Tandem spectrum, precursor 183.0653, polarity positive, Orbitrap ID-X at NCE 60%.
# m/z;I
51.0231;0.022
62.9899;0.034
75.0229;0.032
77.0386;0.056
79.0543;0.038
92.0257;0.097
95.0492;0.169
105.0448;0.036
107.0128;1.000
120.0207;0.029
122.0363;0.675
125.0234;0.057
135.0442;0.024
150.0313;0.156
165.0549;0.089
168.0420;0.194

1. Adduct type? [M+H]+
2. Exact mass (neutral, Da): 182.0579
3. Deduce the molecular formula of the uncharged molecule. C9H10O4
4. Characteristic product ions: 77.0386 = phenyl
5. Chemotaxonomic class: Benzenoids > Benzene and substituted derivatives > Benzoic acids and derivatives
6. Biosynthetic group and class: Shikimates and Phenylpropanoids > Phenolic acids (C6-C1)
7. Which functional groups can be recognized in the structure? carboxylic acid, methoxy, benzene ring
8. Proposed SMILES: COc1cccc(OC)c1C(=O)O
9. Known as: 2,6-DIMETHOXYBENZOIC ACID
10. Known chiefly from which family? Hypoxidaceae
